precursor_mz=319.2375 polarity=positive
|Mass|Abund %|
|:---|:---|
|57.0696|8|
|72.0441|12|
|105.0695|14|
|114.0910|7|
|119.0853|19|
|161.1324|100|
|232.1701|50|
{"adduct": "[M+H]+", "formula": "C19H30N2O2", "neutral_losses": "C4H9NO (morpholine) to 232.1701", "diagnostic_ions": "57.0696 = butyl cation", "rdbe": "6", "smiles": "C1COCCN1CCNC(=O)C(C)c1ccc(CC(C)C)cc1", "instrument": "Orbitrap ID-X", "collision_energy": "60% (normalized)"}
